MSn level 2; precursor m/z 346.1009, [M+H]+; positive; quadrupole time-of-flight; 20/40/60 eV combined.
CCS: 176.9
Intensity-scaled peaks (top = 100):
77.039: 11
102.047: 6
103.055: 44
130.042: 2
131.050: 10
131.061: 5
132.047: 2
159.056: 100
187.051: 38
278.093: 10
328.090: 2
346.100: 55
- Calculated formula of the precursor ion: C17H14F2N3O3+
- What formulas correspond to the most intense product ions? 77.039 C6H5+
- From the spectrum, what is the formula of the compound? C17H13F2N3O3
- What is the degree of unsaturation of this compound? 12
- Key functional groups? amide; benzene ring
- Report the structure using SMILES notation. O=C(Cc1n[nH]c(=O)c2ccccc12)Nc1ccccc1OC(F)F
